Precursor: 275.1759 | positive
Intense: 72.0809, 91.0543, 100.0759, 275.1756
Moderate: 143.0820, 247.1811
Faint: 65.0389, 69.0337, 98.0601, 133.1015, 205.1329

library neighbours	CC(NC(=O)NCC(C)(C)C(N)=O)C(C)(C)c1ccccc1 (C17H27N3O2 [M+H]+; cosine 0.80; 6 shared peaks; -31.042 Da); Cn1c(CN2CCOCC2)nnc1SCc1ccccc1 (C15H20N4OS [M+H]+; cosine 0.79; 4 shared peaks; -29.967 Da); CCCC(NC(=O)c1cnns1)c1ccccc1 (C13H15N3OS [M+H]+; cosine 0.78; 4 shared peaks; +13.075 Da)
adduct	[M+H-NH3]+
formula	C16H25N3O2
diagnostic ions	91.0543 = benzyl/tropylium
smiles	CC(CCc1ccccc1)NC(=O)NCC(C)(C)C(N)=O
instrument	Bruker timsTOF Pro 2
collision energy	stepped 20/40/60 eV
ccs	161.8
